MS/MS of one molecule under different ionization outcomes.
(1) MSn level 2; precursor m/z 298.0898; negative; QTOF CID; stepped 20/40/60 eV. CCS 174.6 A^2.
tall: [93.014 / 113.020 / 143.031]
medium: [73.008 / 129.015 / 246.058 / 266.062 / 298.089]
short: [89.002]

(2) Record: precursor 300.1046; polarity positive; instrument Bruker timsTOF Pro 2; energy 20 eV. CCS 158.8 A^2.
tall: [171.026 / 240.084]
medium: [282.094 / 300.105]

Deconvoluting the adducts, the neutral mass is 299.0971 from 298.0898 as [M-H]-; 299.0973 from 300.1046 as [M+H]+.
Assigned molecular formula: C14H15F2NO4. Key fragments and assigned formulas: from the [M+H]+ precursor, 282.094 C14H14F2NO3+, 240.084 C12H12F2NO2+, 171.026 C8H5F2O2+. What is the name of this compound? 2-[1-(3,6-difluoro-2-methoxybenzoyl)pyrrolidin-2-yl]acetic acid. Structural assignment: O=C(O)CC1CCCN1C(=O)c1c(F)ccc(F)c1OC.
